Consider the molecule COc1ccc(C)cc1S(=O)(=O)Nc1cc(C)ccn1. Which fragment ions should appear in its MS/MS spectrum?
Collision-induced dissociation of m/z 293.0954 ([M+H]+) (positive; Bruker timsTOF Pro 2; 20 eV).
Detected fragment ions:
#m/e  relative abundance [%]  ion
91.055  6  C7H7+
93.071  11  C7H9+
121.065  4  C8H9O+
137.060  8
185.027  63  C8H9O3S+
227.118  2
293.096  100  C14H17N2O3S+
